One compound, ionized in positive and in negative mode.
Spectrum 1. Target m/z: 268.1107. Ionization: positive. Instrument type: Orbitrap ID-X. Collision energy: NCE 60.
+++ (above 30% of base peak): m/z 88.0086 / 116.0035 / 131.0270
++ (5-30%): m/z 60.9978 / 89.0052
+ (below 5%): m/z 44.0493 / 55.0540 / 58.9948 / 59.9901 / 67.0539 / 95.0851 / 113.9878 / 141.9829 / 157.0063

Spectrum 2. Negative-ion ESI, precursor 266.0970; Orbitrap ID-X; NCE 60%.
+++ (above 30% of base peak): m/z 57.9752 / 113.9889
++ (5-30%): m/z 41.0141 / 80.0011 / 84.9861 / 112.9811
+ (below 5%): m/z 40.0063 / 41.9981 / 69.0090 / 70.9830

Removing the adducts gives 267.1034 from 268.1107 as [M+H]+, 267.1043 from 266.0970 as [M-H]-.
Q: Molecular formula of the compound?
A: C12H17N3O2S
Q: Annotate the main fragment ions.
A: from the [M+H]+ precursor, 131.0270 C4H7N2OS+, 116.0035 C3H4N2OS+, 88.0086 C2H4N2S+, 67.0539 C5H7+
Q: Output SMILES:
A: COc1cnc(NC(=O)NCC2CC=CCC2)s1
